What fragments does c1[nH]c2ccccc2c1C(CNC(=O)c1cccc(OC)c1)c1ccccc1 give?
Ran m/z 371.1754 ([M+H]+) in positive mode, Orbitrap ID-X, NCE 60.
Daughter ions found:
strong (>30%): 135.0442 [C8H7O2+] 103.0543 [C8H7+] 125.0598
medium (5-30%): 220.1124 [C16H14N+] 95.0492 [C6H7O+] 142.0653 [C10H8N+] 107.0492 [C7H7O+] 205.0888 [C15H11N+]
